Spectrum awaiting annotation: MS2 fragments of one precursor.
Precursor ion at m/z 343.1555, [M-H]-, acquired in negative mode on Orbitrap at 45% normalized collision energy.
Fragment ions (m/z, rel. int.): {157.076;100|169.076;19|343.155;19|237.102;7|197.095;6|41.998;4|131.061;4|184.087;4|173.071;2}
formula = C21H20N4O
groups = amide; benzene ring; indole; pyrrolidine; imidazole
smiles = Cn1cc(C(=O)N2CCCC2c2nc3ccccc3[nH]2)c2ccccc21
